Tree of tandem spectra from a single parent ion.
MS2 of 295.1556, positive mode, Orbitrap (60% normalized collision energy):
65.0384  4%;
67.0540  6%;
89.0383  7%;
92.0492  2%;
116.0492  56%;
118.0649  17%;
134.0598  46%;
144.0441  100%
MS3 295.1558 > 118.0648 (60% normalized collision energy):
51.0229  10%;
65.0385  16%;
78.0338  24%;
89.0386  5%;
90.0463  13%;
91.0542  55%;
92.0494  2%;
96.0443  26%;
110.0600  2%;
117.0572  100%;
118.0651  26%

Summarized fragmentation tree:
C17H19N4O+ -(C9H11N3O)-> C8H8N+
1. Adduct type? [M+H]+
2. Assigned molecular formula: C17H18N4O
3. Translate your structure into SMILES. O=C(NC1CC(Cn2cccn2)C1)c1cc2ccccn2c1
